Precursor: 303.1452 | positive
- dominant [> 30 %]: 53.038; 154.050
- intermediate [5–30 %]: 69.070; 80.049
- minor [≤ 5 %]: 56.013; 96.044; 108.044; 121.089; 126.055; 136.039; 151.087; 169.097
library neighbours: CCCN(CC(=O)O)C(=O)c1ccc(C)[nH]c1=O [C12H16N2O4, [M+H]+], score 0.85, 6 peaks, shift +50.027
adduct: [M+H]+
neutral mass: 302.1379
candidate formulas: C15H18N4O3 (+0.1 ppm), C11H23FO8 (+0.8 ppm), C8H24ClN6O2P (-2.5 ppm), C10H19ClN8O (+2.9 ppm), C9H19N8O2P (+3.5 ppm); 16 CHNOPSFCl formulas within 5 ppm
formula: C15H18N4O3
class: Carboxylic acids and derivatives / Carboxylic acid derivatives
groups: amide
smiles: O=C(NCc1noc(C2CCCC2)n1)c1coc(C2CC2)n1
instrument: Orbitrap ID-X
collision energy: NCE 60%
